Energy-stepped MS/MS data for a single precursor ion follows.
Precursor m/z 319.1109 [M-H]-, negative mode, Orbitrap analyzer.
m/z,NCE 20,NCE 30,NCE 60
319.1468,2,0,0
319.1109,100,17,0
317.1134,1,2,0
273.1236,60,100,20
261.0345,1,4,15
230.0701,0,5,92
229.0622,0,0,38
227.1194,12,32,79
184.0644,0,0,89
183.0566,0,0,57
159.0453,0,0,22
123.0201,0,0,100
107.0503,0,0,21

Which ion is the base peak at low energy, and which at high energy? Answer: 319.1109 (C16H19N2O3S-) and 123.0201 (C5H3N2O2-), respectively.
- Anyone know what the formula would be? C16H20N2O3S
- Proposed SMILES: CCCOc1ccc(Cc2c(O)nc(SC)[nH]c2=O)cc1C
